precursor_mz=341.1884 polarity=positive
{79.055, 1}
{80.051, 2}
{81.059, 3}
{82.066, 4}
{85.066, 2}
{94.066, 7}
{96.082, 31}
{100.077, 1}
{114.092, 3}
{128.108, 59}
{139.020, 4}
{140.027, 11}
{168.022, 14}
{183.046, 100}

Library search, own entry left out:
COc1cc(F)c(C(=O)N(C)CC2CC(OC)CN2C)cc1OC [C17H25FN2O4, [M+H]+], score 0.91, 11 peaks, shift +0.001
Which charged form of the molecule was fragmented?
[M+H]+
Give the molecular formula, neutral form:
C17H25FN2O4
Assign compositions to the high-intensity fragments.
183.046 C9H8FO3+, 128.108 C7H14NO+, 96.082 C6H10N+
Which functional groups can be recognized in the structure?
amide, methoxy, tertiary amine, benzene ring, pyrrolidine, aryl fluoride
Connectivity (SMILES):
COc1ccc(F)c(C(=O)N(C)CC2CC(OC)CN2C)c1OC
MS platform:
Bruker timsTOF Pro 2
Which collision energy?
40 eV
